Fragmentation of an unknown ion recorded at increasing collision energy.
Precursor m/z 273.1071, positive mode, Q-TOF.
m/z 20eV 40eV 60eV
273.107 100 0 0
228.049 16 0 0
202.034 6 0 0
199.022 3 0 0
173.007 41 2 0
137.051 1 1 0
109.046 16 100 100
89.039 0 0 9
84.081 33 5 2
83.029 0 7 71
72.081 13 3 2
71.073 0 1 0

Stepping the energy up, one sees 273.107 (C12H18FN2O2S+) lose its lead to 109.046 (C7H6F+).
What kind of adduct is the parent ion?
[M+H]+
List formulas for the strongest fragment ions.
228.049 C10H11FNO2S+, 173.007 C7H6FO2S+, 109.046 C7H6F+, 84.081 C5H10N+, 72.081 C4H10N+
What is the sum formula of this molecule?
C12H17FN2O2S
Can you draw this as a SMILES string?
Cc1c(F)cccc1S(=O)(=O)N1CC(N(C)C)C1
